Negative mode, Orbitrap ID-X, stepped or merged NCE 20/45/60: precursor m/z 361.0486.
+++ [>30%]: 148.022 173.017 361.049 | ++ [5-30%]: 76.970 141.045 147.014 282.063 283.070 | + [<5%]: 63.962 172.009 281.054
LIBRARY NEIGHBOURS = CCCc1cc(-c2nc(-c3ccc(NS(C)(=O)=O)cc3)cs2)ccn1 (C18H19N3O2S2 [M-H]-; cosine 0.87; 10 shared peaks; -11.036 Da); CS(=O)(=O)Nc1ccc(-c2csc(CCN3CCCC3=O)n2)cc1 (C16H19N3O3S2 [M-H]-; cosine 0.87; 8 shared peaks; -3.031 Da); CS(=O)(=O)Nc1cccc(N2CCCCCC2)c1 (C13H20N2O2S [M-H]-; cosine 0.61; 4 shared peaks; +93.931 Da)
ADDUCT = [M-H]-
FORMULA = C17H15FN2O2S2
GROUPS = aniline nitrogen, sulfonamide, benzene ring, thiazole, aryl fluoride
SMILES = CS(=O)(=O)Nc1ccc(-c2csc(Cc3ccc(F)cc3)n2)cc1
